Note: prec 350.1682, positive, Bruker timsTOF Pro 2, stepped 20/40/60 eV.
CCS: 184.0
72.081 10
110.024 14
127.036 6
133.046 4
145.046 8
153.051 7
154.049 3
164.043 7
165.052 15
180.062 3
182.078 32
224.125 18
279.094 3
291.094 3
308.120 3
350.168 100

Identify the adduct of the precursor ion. [M+H]+. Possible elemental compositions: C18H21F2N3O2 (+2.1 ppm), C8H22F3N9OS (-3.1 ppm), C8H19F4N9O2 (+3.3 ppm), C17H23N3O5 (-8.2 ppm), C16H29FNO2PS (-9.0 ppm); 52 CHNOPSFCl formulas within 10 ppm. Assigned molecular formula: C18H21F2N3O2. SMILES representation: Cc1cc(C(=O)NC2CCN(C(C)C)C2c2ccc(F)c(F)c2)no1.
